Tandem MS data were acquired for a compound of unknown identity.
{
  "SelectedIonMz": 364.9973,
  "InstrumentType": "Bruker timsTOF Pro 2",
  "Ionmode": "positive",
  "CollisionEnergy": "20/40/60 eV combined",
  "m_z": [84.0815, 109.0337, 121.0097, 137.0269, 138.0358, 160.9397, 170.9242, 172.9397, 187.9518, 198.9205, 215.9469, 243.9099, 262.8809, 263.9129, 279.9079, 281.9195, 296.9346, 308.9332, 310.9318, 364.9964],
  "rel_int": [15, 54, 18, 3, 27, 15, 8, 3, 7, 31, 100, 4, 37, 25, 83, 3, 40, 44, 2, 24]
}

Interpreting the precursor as [M+H]+ gives M = 364.9973 - 1.0073, i.e. 363.9900 Da.
The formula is C12H14BrFN2O3S (+2.1 ppm, RDBE 6).
Top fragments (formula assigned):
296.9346 C7H7BrFN2O3S+, loss of C5H8
279.9079 C7H4BrFNO3S+, loss of C5H11N
263.9129 C7H4BrFNO2S+, loss of C5H11NO
262.8809 C7HBrFO3S+, loss of C5H14N2
170.9242 C6HBrF+, loss of C6H14N2O3S
138.0358 C7H5FNO+, loss of C5H10BrNO2S
84.0815 C5H10N+, loss of C7H5BrFNO3S
Give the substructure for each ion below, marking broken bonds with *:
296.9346 *NS(=O)(=O)c1cc(C(N)=O)c(F)cc1Br
279.9079 *S(=O)(=O)c1cc(C(N)=O)c(F)cc1Br
262.8809 *C(=O)c1cc(S(*)(=O)=O)c(Br)cc1F
170.9242 *c1cc(*)c(Br)cc1F
The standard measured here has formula C12H14BrFN2O3S and structure CCC1CC1NS(=O)(=O)c1cc(C(N)=O)c(F)cc1Br.
